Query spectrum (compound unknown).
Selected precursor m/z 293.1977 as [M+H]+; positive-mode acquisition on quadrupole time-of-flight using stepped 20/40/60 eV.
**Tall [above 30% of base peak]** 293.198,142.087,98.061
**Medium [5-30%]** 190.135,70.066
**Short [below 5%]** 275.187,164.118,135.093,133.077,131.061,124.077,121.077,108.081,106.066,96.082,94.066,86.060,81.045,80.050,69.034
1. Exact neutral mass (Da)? 292.1899
2. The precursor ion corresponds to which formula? C15H25N4O2+
3. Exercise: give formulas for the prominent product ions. 190.135 C11H16N3+, 142.087 C7H12NO2+, 124.077 C7H10NO+, 98.061 C5H8NO+, 70.066 C4H8N+
4. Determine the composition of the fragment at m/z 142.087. C7H12NO2+
5. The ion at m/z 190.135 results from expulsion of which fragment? C4H9NO2
6. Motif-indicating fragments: 70.066 = pyrrolinium (proline/pyrrolidine immonium)
7. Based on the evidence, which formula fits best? C15H24N4O2
8. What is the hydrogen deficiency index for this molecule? 6
9. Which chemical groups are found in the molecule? lactam; alcohol; tertiary amine; piperidine; pyrazole
10. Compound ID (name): 1-{2-hydroxy-3-[3-(1H-pyrazol-5-yl)piperidin-1-yl]propyl}pyrrolidin-2-one
11. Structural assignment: O=C1CCCN1CC(O)CN1CCCC(c2ccn[nH]2)C1
